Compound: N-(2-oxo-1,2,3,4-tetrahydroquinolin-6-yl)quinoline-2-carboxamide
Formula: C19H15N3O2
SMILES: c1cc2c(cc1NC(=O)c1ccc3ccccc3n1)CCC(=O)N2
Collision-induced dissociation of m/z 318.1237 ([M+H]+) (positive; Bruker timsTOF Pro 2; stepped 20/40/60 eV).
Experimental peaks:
77.039 (3), 101.039 (7), 128.050 (100), 156.045 (9), 300.114 (24), 318.124 (27)
Collision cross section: 182.0
